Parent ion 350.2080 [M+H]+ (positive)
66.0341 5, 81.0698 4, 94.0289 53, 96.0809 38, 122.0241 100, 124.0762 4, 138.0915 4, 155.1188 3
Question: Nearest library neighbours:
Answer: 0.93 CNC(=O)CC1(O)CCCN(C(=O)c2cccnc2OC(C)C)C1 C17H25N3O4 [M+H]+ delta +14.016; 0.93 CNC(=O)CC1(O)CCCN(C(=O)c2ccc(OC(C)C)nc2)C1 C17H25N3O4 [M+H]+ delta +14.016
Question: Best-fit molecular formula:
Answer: C18H27N3O4
Question: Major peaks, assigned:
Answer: 138.0915 C8H12NO+, 124.0762 C7H10NO+, 122.0241 C6H4NO2+, 96.0809 C6H10N+, 94.0289 C5H4NO+, 81.0698 C6H9+, 66.0341 C4H4N+
Question: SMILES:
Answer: n1cccc(C(=O)N2CCCC(O)(CC(=O)NC)C2)c1OCC(C)C
Question: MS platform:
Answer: Bruker timsTOF Pro 2
Question: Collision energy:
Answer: 60 eV
Question: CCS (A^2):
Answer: 182.3
